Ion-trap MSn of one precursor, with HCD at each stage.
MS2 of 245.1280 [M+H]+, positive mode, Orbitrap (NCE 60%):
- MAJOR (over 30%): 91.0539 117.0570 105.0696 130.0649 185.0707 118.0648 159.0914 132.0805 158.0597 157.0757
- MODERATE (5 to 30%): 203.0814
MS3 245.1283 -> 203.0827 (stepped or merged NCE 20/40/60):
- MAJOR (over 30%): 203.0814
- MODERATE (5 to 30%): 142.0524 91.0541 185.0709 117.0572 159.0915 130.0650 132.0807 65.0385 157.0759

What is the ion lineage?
C14H17N2O2+ -(C3H6)-> C11H11N2O2+
{"formula": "C14H16N2O2", "smiles": "Cc1ccc(-n2ncc(C(=O)O)c2C(C)C)cc1"}
